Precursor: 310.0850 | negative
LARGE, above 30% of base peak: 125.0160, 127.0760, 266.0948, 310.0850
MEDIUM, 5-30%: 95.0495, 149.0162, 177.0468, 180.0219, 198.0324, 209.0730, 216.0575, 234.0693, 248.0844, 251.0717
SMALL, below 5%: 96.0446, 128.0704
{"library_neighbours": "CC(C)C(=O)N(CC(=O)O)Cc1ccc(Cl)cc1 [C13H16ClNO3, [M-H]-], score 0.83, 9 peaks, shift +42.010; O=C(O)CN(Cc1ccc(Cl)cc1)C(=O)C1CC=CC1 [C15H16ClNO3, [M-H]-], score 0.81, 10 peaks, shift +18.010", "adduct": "[M-H]-", "candidate_formulas": "C15H18ClNO4 (-0.5 ppm), C17H9N7 (+1.1 ppm), C7H16F3N3O7 (-5.7 ppm), C8H12F3N7O3 (-10.0 ppm); 48 CHNOPSFCl formulas within 10 ppm", "formula": "C15H18ClNO4", "fragments": "266.0948 C14H17ClNO2-, 127.0760 C7H11O2-, 125.0160 C7H6Cl-", "name": "2-{N-[(4-chlorophenyl)methyl]-1-(3-methoxycyclobutyl)formamido}acetic acid", "smiles": "COC1CC(C(=O)N(CC(=O)O)Cc2ccc(Cl)cc2)C1", "instrument": "Bruker timsTOF Pro 2", "collision_energy": "20 eV", "ccs": "189.9"}
